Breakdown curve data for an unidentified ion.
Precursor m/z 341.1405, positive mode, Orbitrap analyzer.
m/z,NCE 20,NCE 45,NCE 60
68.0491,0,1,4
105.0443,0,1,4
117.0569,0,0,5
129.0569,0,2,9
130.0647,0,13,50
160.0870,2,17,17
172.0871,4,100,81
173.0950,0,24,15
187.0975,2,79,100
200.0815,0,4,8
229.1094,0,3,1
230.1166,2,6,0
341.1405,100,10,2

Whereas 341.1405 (C18H18FN4O2+) is the most intense fragment under gentle conditions, 187.0975 (C10H11N4+) prevails under harsh ones.
Determine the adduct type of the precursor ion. [M+H]+
Peak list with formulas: 187.0975 C10H11N4+; 172.0871 C10H10N3+; 160.0870 C9H10N3+; 130.0647 C9H8N+
Formula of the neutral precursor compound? C18H17FN4O2
Inferred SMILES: Cn1nc(-c2ccccn2)cc1CNC(=O)COc1ccccc1F
